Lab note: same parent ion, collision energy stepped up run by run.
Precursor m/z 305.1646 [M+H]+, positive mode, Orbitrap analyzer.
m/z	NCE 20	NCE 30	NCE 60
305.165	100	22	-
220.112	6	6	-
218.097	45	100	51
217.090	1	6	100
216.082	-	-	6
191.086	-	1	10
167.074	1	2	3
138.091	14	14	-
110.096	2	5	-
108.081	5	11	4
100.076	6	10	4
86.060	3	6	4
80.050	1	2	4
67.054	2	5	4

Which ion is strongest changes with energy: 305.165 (C20H21N2O+) at the low end, 217.090 (C16H11N+) at the high end.
Q: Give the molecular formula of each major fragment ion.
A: 218.097 C16H12N+; 217.090 C16H11N+; 138.091 C8H12NO+; 108.081 C7H10N+
Q: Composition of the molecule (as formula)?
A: C20H20N2O
Q: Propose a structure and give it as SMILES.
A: C(#CCn1c2ccccc2c2ccccc21)CN1CCOCC1
Q: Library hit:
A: 4-(4-carbazol-9-ylbut-2-ynyl)morpholine
